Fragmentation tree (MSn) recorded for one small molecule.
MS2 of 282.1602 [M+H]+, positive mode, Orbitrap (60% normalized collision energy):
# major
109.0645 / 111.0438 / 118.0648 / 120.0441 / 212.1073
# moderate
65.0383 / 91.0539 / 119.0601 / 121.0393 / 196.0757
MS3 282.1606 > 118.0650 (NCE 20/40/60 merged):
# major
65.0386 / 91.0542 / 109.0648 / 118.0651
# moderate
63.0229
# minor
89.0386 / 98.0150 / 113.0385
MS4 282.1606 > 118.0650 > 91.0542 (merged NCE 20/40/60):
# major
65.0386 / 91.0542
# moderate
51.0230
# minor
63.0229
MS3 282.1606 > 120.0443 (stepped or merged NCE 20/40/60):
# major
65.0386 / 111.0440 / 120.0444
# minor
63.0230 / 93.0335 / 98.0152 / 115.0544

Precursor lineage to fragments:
C17H20N3O+ -(C9H12N2O)-> C8H8N+ -(CHN)-> C7H7+
C17H20N3O+ -(C10H14N2)-> C7H6NO+
Molecular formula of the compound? C17H19N3O
Which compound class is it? Organic nitrogen compounds > Organonitrogen compounds > Amines
Give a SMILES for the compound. Cc1ccc(N(CC2=NCCN2)c2cccc(O)c2)cc1
Which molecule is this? phentolamine
